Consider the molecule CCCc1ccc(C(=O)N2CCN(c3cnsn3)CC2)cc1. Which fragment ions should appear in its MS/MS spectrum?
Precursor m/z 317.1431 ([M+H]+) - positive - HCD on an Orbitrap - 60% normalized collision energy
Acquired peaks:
Big peaks, > 30 %: 91.0543 [C7H7+], 147.0809 [C10H11O+]. Mid-size peaks, 5–30 %: 117.0702 [C9H9+], 137.0965, 147.0915.
